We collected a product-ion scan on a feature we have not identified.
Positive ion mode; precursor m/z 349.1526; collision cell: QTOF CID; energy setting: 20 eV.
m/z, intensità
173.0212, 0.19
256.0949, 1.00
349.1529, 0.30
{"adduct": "[M+H]+", "formula": "C19H19F3N2O", "smiles": "O=C(c1ccc(C(F)(F)F)cc1)N1CCCC(Nc2ccccc2)C1"}
